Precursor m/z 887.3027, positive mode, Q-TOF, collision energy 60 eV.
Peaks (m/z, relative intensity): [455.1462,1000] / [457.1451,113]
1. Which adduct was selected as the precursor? [2M+Na]+
2. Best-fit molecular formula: C21H25ClN4O4
